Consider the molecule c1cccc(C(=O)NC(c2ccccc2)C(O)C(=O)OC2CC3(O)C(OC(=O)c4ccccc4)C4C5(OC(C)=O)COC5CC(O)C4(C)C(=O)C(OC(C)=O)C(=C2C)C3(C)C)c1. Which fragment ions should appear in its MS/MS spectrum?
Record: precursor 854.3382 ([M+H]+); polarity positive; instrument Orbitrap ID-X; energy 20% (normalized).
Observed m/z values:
tall [30-100%]:
122.060 [C7H8NO+],105.033 [C7H5O+],286.108 [C16H16NO4+],240.102 [C15H14NO2+]
medium [5-30%]:
309.149,263.143,268.097 [C16H14NO3+],281.154,327.159,133.065,133.101,239.143,291.138,237.128,221.133,159.080,149.096,91.054 [C7H7+],267.138,253.159
